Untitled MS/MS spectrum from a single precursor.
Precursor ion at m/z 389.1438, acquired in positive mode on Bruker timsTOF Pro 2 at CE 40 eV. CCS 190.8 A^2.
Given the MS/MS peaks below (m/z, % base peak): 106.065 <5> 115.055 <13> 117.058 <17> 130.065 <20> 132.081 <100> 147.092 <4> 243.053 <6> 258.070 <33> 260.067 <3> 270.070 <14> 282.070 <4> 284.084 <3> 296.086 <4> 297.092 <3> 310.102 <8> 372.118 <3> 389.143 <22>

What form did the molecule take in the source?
[M+H]+
What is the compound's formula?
C22H20N4OS
2D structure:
COc1ccc(-c2csc3ncnc(N4CCCC4c4cccnc4)c23)cc1
What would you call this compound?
3-{1-[5-(4-methoxyphenyl)thieno[2,3-d]pyrimidin-4-yl]pyrrolidin-2-yl}pyridine
